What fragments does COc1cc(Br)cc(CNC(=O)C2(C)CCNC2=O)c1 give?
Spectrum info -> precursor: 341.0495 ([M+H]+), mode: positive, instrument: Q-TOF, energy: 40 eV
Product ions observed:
# +++ (30-100%)
198.9757
# ++ (5-30%)
91.0545; 168.9654
# + (0-5%)
90.0467; 92.0621; 120.0578
CCS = 176.1
